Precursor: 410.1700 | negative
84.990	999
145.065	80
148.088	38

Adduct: [M-H]-
Formula: C20H24F3N3O3
Fragments: 148.088 C8H10N3-; 145.065 C10H9O-; 84.990 CF3O-
Smiles: Cc1c(CCC(=O)NC2(c3cccc(OC(F)(F)F)c3)CCOCC2)cnn1C
Instrument: Orbitrap ID-X
Collision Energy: NCE 60
